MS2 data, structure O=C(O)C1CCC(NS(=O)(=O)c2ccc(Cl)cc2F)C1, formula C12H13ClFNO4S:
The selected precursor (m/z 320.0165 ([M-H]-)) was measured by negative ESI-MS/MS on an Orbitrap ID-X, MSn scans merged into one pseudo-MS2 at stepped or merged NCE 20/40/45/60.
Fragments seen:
-----
mz 77.965 abund 0.44
mz 108.985 abund 0.05
mz 128.991 abund 0.06
mz 144.002 abund 0.06
mz 187.958 abund 0.73
mz 207.964 abund 0.63
mz 300.010 abund 0.06
mz 320.016 abund 1.00
-----
